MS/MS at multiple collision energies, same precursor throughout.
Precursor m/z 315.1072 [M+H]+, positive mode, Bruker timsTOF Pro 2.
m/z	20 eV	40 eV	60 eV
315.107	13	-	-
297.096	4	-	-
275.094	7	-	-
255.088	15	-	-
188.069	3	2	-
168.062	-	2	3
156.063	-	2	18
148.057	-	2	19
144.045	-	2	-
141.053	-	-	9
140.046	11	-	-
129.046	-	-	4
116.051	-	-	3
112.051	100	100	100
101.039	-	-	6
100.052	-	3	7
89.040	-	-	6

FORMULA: C13H13F3N4O2
SMILES: Cc1cccc(C(F)(F)F)c1NC(=O)Cn1ncn(C)c1=O
